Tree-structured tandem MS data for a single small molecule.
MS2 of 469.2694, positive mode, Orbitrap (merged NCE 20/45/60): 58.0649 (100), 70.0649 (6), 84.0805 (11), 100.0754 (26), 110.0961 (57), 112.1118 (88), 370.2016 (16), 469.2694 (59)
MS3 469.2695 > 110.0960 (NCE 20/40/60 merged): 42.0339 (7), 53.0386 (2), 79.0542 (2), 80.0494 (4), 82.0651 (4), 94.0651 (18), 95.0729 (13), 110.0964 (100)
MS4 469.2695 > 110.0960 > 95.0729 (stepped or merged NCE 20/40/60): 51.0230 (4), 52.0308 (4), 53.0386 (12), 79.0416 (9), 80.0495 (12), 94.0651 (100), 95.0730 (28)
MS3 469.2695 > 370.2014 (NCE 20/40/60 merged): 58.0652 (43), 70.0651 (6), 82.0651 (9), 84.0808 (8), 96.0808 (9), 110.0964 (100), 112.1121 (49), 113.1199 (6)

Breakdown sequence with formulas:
C27H37N2O5+ -(C20H25NO5)-> C7H12N+ -(CH3)-> C6H9N+
C27H37N2O5+ -(C5H9NO)-> C22H28NO4+
PRECURSOR_TYPE:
[M+H]+
Which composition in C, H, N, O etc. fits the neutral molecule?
C27H36N2O5
Q: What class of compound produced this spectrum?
Organoheterocyclic compounds / Benzoxazepines
Molecular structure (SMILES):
CCC(=O)N1CCOc2c(cc(-c3ccc(OC)c(OC)c3)cc2OCC2CCCN(C)C2)C1
Assigned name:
I-CBP112
